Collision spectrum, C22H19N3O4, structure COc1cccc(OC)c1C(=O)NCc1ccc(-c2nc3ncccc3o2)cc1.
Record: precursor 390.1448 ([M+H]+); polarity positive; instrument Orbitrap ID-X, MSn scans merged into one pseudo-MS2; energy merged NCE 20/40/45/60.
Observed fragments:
165.054/1.00; 107.013/0.67;
390.145/0.61; 209.071/0.43;
122.036/0.35; 225.090/0.30;
224.082/0.27; 150.031/0.23;
116.049/0.19; 55.018/0.07;
197.071/0.06; 92.026/0.06;
168.042/0.06; 51.023/0.05;
95.049/0.05; 65.026/0.05
